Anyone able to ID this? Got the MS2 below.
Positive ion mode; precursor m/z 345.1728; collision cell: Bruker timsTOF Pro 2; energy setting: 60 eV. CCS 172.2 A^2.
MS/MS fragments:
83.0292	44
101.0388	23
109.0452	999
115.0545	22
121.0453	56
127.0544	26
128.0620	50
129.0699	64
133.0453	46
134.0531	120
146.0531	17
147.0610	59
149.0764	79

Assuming [M+H]+, subtracting the adduct gives 345.1728 - 1.0073 = 344.1655 Da for the neutral.
Accurate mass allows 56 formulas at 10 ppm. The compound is C18H21FN4O2 (+1.9 ppm, 10 rings plus double bonds).
Fragments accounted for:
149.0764 C10H10F+, loss of C8H12N4O2
147.0610 C10H8F+, loss of C8H14N4O2
134.0531 C9H7F+, loss of C9H15N4O2
133.0453 C9H6F+, loss of C9H16N4O2
129.0699 C10H9+, loss of C8H13FN4O2
121.0453 C8H6F+, loss of C10H16N4O2
109.0452 C7H6F+, loss of C11H16N4O2; fluorobenzyl
Substructure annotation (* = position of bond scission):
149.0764 *C1(Cc2ccccc2F)CC1
147.0610 *C1(Cc2ccccc2F)CC1
129.0699 *c1ccccc1CC1(*)CC1
109.0452 *Cc1ccccc1F
These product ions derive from O=C(N1CCCC(c2nc(=O)[nH][nH]2)C1)C1(Cc2ccccc2F)CC1, molecular formula C18H21FN4O2.
